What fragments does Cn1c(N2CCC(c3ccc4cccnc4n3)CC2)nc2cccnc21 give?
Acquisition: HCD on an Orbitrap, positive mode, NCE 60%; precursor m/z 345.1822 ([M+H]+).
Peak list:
[
97.0757=0.05
161.0822=0.02 "C8H9N4+"
168.0683=0.11 "C11H8N2+"
169.0762=0.09 "C11H9N2+"
171.0918=0.18 "C11H11N2+"
181.0763=0.07 "C12H9N2+"
182.0840=0.09 "C12H10N2+"
195.0919=0.09 "C13H11N2+"
197.1075=1.00 "C13H13N2+"
345.1825=0.03 "C20H21N6+"
]
